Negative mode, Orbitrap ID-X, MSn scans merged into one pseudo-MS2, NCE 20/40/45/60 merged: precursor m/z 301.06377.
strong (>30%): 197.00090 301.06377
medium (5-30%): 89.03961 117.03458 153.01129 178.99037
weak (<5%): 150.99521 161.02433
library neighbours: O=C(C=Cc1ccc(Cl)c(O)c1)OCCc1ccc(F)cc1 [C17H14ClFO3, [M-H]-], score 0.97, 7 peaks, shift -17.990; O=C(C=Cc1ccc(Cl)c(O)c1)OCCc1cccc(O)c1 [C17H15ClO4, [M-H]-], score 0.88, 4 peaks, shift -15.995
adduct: [M-H]-
neutral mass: 302.0710
candidate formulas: C17H15ClO3 (+0.2 ppm), C10H21Cl2N2O2P (-2.4 ppm), C13H16FO5P (-3.0 ppm); 29 CHNOPSFCl formulas within 5 ppm
formula: C17H15ClO3
fragments: 197.00090 C9H6ClO3-; 178.99037 C9H4ClO2-; 153.01129 C8H6ClO-; 117.03458 C8H5O-; 89.03961 C7H5-
rdbe: 10
smiles: c1cc(Cl)c(O)cc1C=CC(=O)OCCc1ccccc1
